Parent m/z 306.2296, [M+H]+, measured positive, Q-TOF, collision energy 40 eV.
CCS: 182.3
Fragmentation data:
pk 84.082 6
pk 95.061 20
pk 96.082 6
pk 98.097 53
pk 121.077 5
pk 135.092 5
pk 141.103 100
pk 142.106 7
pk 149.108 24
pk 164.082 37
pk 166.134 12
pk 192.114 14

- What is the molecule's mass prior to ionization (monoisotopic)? 305.2216
- Proposed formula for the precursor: C16H28N5O+
- For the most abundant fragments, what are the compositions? 164.082 C8H10N3O+, 149.108 C9H13N2+, 141.103 C7H13N2O+, 98.097 C6H12N+, 95.061 C5H7N2+
- Annotation, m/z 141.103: C7H13N2O+
- Which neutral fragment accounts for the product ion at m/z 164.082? C8H18N2
- Hallmark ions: 84.082 = tetrahydropyridinium (piperidine type)
- So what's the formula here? C16H27N5O
- Ring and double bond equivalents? 6
- Substructures: tertiary amine; urea; piperidine; pyrazole
- Elucidated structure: C1CN(C(=O)NC2CCN(C)CC2)CCC1c1c[nH]nc1C
